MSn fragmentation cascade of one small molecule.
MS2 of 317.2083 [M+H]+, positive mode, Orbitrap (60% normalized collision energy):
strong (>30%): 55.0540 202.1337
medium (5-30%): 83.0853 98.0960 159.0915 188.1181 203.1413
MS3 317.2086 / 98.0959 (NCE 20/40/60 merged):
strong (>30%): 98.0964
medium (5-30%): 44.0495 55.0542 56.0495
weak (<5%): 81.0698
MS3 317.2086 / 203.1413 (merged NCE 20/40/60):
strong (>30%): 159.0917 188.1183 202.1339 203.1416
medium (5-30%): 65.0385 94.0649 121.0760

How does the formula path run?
C16H25N6O+, minus C10H13N5O gives C6H12N+
Formula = C16H24N6O
Smiles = C1CCCN(c2nc3nonc3nc2N2CCCCCC2)CC1
